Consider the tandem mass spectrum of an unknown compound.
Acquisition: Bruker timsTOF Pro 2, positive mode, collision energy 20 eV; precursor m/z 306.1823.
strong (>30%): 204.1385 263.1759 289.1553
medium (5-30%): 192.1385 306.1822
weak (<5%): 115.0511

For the [M+H]+ case the neutral comes to 306.1823 - 1.0073 = 305.1750 Da.
Entry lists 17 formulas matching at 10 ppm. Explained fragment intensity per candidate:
C13H24FN3O4 -0.2 ppm, 59%
C9H23N9OS +1.3 ppm, 59%
C16H23N3O3 +3.5 ppm, 99%
C11H24ClN7O +6.3 ppm, 99%
C10H24N7O2P +6.9 ppm, 99%
Rather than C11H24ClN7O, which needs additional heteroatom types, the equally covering C16H23N3O3 is selected (+3.5 ppm, RDBE 7).
Top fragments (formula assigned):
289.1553 C16H21N2O3+, loss of ammonia (H3N)
263.1759 C15H23N2O2+, loss of isocyanic acid (CHNO)
204.1385 C13H18NO+, loss of C3H6N2O2
192.1385 C12H18NO+, loss of C4H6N2O2
Putative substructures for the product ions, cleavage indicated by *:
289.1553 *C(=O)NC(=O)CCN1CCC(c2cccc(OC)c2)CC1
263.1759 *NC(=O)CCN1CCC(c2cccc(OC)c2)CC1
204.1385 *CN1CCC(c2cccc(OC)c2)CC1
192.1385 *N1CCC(c2cccc(OC)c2)CC1
ID: COc1cccc(C2CCN(CCC(=O)NC(N)=O)CC2)c1  FORMULA: C16H23N3O3
